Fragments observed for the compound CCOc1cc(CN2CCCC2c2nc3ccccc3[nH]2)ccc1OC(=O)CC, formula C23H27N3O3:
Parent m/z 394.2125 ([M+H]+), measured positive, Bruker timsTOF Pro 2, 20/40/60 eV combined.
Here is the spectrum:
MZ:70.065; ab:3 / MZ:119.061; ab:3 / MZ:123.045; ab:50 / MZ:151.076; ab:100 / MZ:276.160; ab:53 / MZ:394.213; ab:18
